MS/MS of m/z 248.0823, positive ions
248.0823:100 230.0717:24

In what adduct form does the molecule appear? [M+H]+. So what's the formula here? C15H9N3O. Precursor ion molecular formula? C15H10N3O+. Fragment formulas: 230.0717 C15H8N3+. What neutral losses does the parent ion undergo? H2O (water) to 230.0717. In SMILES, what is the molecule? O=Nc1c2[nH]c3ccccc3nc-2c2ccccc12. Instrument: Orbitrap ID-X. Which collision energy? 20% (normalized).
